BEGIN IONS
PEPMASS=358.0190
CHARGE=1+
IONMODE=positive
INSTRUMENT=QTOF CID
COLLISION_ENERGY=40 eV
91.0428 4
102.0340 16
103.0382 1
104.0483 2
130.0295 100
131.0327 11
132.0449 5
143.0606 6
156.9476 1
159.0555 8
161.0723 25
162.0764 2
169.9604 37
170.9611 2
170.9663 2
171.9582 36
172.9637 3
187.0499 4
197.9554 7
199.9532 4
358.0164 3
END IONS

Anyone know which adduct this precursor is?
[M+H]+
Top-ranked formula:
C16H12BrN3O2
Connectivity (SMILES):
c1cccc2c(C(=O)Nc3ccc(Br)cc3)nn(C)c(=O)c12
Identify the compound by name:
N-(4-bromophenyl)-3-methyl-4-oxo-3,4-dihydrophthalazine-1-carboxamide
